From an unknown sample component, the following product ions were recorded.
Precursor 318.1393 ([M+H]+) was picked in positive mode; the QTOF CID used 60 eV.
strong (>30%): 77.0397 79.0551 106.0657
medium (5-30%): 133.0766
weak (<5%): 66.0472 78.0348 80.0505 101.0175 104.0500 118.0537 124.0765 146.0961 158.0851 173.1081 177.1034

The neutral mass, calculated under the [M+H]+ assumption, is 318.1393 - 1.0073 = 317.1320 Da.
Mass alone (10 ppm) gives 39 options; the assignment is C15H19N5OS, error +3.1 ppm, RDBE 9.
Consistent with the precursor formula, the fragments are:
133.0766 C8H9N2+, loss of C7H11N3OS
106.0657 C7H8N+, loss of C8H12N4OS
77.0397 C6H5+, loss of C9H15N5OS
Likely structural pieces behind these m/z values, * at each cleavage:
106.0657 *c1cc(CC)ccn1
This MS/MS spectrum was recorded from CCc1ccnc(C(=O)N2CCN(c3nc(C)ns3)CC2)c1, which has the formula C15H19N5OS.
